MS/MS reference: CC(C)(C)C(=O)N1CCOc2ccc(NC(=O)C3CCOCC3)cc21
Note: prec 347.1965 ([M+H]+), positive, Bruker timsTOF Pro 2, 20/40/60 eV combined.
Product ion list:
235.145 | 100 [C13H19N2O2+]
347.197 | 54 [C19H27N2O4+]
151.087 | 12 [C8H11N2O+]
85.065 | 10 [C5H9O+]
121.076 | 3 [C7H9N2+]
329.186 | 3 [C19H25N2O3+]
67.055 | 3 [C5H7+]
150.079 | 2 [C8H10N2O+]
113.060 | 2 [C6H9O2+]
263.141 | 2 [C14H19N2O3+]
CCS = 187.9
